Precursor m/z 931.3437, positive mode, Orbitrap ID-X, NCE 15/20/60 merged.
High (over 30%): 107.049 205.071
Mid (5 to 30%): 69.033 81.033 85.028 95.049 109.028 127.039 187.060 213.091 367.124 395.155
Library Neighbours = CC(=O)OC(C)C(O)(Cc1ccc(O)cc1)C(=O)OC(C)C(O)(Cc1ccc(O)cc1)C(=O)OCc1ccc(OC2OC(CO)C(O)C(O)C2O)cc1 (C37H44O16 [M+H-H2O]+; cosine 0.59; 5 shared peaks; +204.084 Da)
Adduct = [M+H]+
Formula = C42H58O23
Diagnostic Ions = 107.049 = hydroxybenzyl
Class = Organooxygen compounds
Name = Gymnoside III
Smiles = O1C(CO)C(O)C(O)C(O)C1Oc1ccc(COC(=O)CC(CC(C)C)(OC2OC(COC(C)=O)C(O)C(O)C2O)C(=O)OCc2ccc(OC3OC(CO)C(O)C(O)C3O)cc2)cc1
